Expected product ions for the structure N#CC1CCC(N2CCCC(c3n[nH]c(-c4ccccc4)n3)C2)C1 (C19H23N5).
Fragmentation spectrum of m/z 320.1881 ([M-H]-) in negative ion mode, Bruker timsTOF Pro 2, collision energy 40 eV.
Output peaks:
**abundant (> 30 %)** 227.1307 [C13H15N4-] 320.1890 [C19H22N5-]
**less abundant (5–30 %)** 158.0725 [C9H8N3-] 170.0727 [C10H8N3-] 225.1147 [C13H13N4-] 253.1467 [C15H17N4-]
**low abundance (≤ 5 %)** 157.0651 [C9H7N3-] 293.1778 [C18H21N4-]
